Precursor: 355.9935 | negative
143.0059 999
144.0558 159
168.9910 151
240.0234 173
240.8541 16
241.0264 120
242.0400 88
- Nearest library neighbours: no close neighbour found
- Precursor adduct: [M+Cl]-
- Possible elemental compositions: C12H13ClFNO4S (+1.0 ppm), C16H2F3N5 (-6.6 ppm), C9H17ClFNO4S2 (-9.5 ppm); 83 CHNOPSFCl formulas within 10 ppm
- Composition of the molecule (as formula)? C12H13ClFNO4S
- Which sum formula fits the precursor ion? C12H13Cl2FNO4S-
- Double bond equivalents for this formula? 6
- Moieties: amide; sulfone; alcohol; benzene ring; aryl fluoride; aryl chloride
- Give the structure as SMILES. O=C(Cc1ccc(Cl)c(F)c1)NC1CS(=O)(=O)CC1O
- Instrument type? Bruker timsTOF Pro 2
- Collision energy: 40 eV
- Collision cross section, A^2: 250.1
